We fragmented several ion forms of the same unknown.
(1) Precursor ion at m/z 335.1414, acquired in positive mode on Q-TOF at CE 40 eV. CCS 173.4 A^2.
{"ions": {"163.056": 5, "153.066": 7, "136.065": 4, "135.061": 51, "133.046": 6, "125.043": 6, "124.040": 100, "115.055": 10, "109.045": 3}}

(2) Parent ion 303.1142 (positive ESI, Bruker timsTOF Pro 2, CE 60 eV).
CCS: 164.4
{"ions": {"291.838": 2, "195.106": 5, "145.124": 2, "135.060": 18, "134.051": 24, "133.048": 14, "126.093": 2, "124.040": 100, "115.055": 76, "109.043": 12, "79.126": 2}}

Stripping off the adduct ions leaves 334.1341 from 335.1414 as [M+H]+, 334.1331 from 303.1142 as [M+H-CH3OH]+.
What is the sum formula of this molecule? C17H19FN2O4
Assign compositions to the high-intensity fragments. from the [M+H]+ precursor, 163.056 C10H8FO+; 153.066 C7H9N2O2+; 135.061 C9H8F+; 133.046 C9H6F+; 124.040 C6H6NO2+
Which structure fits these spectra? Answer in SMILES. CCc1ocnc1C(=O)NCC(Cc1ccccc1F)C(=O)OC
Compound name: methyl 3-[(5-ethyl-1,3-oxazol-4-yl)formamido]-2-[(2-fluorophenyl)methyl]propanoate
